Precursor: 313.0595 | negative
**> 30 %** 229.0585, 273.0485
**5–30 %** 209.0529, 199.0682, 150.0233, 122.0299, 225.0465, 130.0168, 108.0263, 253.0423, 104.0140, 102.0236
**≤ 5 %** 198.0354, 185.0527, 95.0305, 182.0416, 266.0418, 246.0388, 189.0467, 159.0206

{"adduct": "[M-H]-", "candidate_formulas": "C7H7F5N8O (+1.5 ppm), C14H10F4N2O2 (-3.4 ppm), C10H16ClFN2O6 (-4.2 ppm), C14H18O4S2 (+6.8 ppm); 73 CHNOPSFCl formulas within 10 ppm", "formula": "C14H10F4N2O2", "fragments": "273.0485 C14H7F2N2O2-; 253.0423 C14H6FN2O2-; 229.0585 C13H7F2N2-; 225.0465 C13H6FN2O-; 199.0682 C12H8FN2-; 150.0233 C7H3FN2O-; 130.0168 C7H2N2O-; 104.0140 C6H2NO-", "smiles": "O=C(Nc1cccn(CC(F)(F)F)c1=O)c1ccc(F)cc1", "name": "4-fluoro-N-[2-oxo-1-(2,2,2-trifluoroethyl)-1,2-dihydropyridin-3-yl]benzamide", "instrument": "Bruker timsTOF Pro 2", "collision_energy": "40 eV", "ccs": "165.7"}
